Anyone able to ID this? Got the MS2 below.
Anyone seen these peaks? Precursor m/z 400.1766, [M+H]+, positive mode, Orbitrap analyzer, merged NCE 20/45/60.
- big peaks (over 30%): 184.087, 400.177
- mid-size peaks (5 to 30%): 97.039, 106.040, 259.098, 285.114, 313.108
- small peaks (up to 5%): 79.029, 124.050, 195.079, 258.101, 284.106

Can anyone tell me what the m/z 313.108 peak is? C19H13N4O+
Detected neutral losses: C4H9NO (morpholine) to 313.108
Formula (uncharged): C23H21N5O2
Total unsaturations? 16
What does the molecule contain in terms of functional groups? amide; aniline nitrogen; benzene ring; morpholine; imidazole
Assigned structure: O=C(c1cccc(Nc2c(-c3ccccc3)nc3cnccn23)c1)N1CCOCC1
Proposed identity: N-[3-(MORPHOLINE-4-CARBONYL)PHENYL]-2-PHENYLIMIDAZO[1,2-A]PYRAZIN-3-AMINE
